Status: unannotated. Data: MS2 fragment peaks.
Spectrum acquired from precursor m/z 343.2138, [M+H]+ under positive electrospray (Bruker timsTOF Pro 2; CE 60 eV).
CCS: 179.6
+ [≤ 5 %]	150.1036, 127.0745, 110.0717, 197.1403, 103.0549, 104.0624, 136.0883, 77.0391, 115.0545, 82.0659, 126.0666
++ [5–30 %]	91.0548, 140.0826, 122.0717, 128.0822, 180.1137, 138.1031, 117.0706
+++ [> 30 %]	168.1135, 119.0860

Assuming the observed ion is [M+H]+, M is 343.2138 - 1.0073 = 342.2065 Da.
Neutral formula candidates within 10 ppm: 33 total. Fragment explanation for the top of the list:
C16H27FN4O3 -0.6 ppm, 99%
C19H26N4O2 +2.8 ppm, 100%
C16H30N4O2S -7.1 ppm, 99%
C12H23FN10O +7.3 ppm, 100%
C17H25F3N4 +9.9 ppm, 89%
Tied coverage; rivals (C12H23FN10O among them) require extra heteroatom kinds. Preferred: C19H26N4O2, +2.8 ppm, RDBE 9.
What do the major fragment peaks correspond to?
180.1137 C9H14N3O+, loss of C10H13NO
168.1135 C8H14N3O+, loss of C11H13NO
140.0826 C6H10N3O+, loss of C13H17NO
128.0822 C5H10N3O+, loss of C14H17NO
122.0717 C6H8N3+, loss of C13H19NO2
119.0860 C9H11+, loss of C10H16N4O2
91.0548 C7H7+, loss of C12H20N4O2; benzyl/tropylium
The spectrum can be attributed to 2-(2,5-dimethylphenyl)-1-{3-[5-(hydroxymethyl)-4-methyl-4H-1,2,4-triazol-3-yl]piperidin-1-yl}ethan-1-one, C19H26N4O2, Cc1ccc(C)c(CC(=O)N2CCCC(c3nnc(CO)n3C)C2)c1.
